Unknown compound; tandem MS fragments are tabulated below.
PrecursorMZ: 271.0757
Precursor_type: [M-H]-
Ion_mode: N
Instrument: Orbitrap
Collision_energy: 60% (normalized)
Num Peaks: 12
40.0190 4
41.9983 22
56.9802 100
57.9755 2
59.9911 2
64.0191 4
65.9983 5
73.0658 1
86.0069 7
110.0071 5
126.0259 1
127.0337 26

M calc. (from [M-H]-): 271.0757 + 1.0073 = 272.0830 Da
Within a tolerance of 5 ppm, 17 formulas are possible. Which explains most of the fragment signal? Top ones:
C11H16N2O4S -0.4 ppm, 100%
C9H18F2N2OS2 +0.4 ppm, 92%
C6H17ClN6O2S +2.8 ppm, 92%
Preferred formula C11H16N2O4S -- -0.4 ppm, RDBE 5, strongest fragment support.
What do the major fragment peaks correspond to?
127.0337 C5H7N2S-, loss of C6H8O4
110.0071 C5H4NS-, loss of C6H11NO4
86.0069 C3H4NS-, loss of C8H11NO4
65.9983 C3NO-, loss of C8H15NO3S
41.9983 CNO-, loss of C10H15NO3S; cyanate
40.0190 C2H2N-, loss of C9H13NO4S
Assign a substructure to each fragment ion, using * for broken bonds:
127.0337 *NCCc1nc(*)cs1
110.0071 *CCc1nc(*)cs1
86.0069 *c1csc(*)n1
Matched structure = 2-(2-((tert-Butoxycarbonyl)amino)ethyl)thiazole-4-carboxylic acid, C11H16N2O4S, CC(C)(C)OC(=O)NCCc1nc(C(=O)O)cs1
